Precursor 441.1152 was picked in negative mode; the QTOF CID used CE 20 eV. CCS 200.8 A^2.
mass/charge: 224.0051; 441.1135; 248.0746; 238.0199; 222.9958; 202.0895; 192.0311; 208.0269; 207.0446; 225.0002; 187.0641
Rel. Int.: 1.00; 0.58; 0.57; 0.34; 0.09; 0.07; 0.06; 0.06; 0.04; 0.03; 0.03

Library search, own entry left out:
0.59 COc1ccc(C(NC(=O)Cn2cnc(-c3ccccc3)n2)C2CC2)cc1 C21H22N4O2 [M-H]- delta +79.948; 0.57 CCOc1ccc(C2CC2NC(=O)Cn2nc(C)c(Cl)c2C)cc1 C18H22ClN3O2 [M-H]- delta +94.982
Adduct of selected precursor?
[M-H]-
exact_mass_neutral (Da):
442.1230
Neutral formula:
C22H23ClN4O2S
Fragment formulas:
248.0746 C13H14NO2S-, 238.0199 C10H9ClN3S-, 224.0051 C9H7ClN3S-
Key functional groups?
amide; methoxy; thioether; benzene ring; aryl chloride
Structure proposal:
COc1ccc(C(NC(=O)CSc2nnc(-c3ccc(Cl)cc3)n2C)C2CC2)cc1
